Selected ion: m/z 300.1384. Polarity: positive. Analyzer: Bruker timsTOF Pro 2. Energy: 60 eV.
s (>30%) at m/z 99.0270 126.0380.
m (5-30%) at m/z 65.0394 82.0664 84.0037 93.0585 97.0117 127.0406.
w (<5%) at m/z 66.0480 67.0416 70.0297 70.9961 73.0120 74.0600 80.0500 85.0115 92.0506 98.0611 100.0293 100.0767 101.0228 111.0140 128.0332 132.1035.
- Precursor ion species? [M+H]+
- Mass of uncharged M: 299.1304
- Deduce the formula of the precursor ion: C13H22N3O3S+
- Assign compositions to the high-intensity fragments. 126.0380 C6H8NS+, 97.0117 C5H5S+, 93.0585 C6H7N+, 82.0664 C5H8N+, 65.0394 C5H5+
- How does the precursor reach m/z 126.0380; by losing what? C7H14N2O3
- Assigned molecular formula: C13H21N3O3S
- Which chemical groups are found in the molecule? methoxy; urea; morpholine; thiazole
- SMILES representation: C(OC)C1CN(C(=O)NCc2ncc(CC)s2)CCO1
- What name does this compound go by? N-[(5-ethyl-1,3-thiazol-2-yl)methyl]-2-(methoxymethyl)morpholine-4-carboxamide
